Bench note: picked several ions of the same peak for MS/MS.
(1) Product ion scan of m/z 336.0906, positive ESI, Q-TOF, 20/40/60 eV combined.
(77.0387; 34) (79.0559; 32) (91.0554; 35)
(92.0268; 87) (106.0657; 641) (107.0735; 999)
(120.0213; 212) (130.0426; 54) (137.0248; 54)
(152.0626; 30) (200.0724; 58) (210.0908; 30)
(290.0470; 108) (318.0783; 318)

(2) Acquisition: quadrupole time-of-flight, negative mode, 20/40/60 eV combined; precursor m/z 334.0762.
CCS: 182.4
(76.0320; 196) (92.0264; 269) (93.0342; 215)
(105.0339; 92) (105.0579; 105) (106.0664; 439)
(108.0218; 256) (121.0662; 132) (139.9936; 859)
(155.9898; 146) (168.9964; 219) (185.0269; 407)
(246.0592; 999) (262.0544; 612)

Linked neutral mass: 335.0833 from 336.0906 as [M+H]+; 335.0835 from 334.0762 as [M-H]-
1. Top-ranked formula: C16H17NO5S
2. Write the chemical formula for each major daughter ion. from the [M+H]+ precursor, 318.0783 C16H16NO4S+; 290.0470 C14H12NO4S+; 120.0213 C7H4O2+; 107.0735 C7H9N+; 106.0657 C7H8N+
3. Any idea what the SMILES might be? CCOc1ccc(S(=O)(=O)Nc2ccc(C)cc2)cc1C(=O)O
4. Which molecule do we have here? 2-ethoxy-5-[(4-methylphenyl)sulfamoyl]benzoic acid
